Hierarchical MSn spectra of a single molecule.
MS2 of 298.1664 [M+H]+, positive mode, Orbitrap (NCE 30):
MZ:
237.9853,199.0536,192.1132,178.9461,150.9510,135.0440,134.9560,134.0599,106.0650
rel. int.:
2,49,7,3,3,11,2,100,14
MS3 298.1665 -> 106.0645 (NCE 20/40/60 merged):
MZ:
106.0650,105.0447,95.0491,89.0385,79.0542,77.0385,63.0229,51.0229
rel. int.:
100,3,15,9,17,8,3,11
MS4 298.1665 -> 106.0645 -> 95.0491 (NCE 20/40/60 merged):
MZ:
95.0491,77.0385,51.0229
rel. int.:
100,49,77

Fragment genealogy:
C16H20N5O+ -(C9H12N4O)-> C7H8N+
{"formula": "C16H19N5O", "smiles": "CNc1ccccc1C(=O)N1CCN(c2cnccn2)CC1"}
